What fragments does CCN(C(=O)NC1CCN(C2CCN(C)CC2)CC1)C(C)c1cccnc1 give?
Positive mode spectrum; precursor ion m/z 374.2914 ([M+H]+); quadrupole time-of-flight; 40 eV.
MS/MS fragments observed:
MAJOR (30-100%): 98.097 [C6H12N+]
MODERATE (5-30%): 106.066 [C7H8N+] / 70.065 [C4H8N+] / 224.176 [C12H22N3O+]
CCS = 193.3
